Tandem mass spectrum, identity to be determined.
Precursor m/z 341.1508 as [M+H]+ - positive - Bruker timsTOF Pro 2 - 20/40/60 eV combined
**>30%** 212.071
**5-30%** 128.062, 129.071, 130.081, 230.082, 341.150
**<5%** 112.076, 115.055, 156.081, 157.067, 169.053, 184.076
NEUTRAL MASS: 340.1423
PRECURSOR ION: C19H21N2O4+
FORMULA: C19H20N2O4
GROUPS: carboxylic acid; amide; benzene ring; pyridine; piperidine
NAME: 1-(6-methyl-2-oxo-5-phenyl-1,2-dihydropyridine-3-carbonyl)piperidine-3-carboxylic acid
SMILES: Cc1[nH]c(=O)c(C(=O)N2CCCC(C(=O)O)C2)cc1-c1ccccc1
